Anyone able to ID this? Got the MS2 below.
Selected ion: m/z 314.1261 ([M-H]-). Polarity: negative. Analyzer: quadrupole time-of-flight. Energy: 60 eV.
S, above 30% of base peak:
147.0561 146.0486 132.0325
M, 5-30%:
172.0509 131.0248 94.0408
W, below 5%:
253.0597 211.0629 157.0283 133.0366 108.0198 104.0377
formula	C15H17N5O3
smiles	COCCn1ccc(NC(=O)c2ccc3c(c2)[nH]c(=O)n3C)n1
